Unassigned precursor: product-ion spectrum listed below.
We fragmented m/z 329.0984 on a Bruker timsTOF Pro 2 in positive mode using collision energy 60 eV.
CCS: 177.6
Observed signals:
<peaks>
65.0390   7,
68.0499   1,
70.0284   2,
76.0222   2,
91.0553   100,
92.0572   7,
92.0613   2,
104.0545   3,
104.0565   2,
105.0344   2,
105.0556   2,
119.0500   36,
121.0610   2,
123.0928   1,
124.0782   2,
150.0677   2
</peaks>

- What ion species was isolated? [M+H]+
- Top-ranked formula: C14H20N2O3S2
- What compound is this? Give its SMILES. Cc1cccc(C(=O)NCCS(=O)(=O)N2CCSCC2)c1
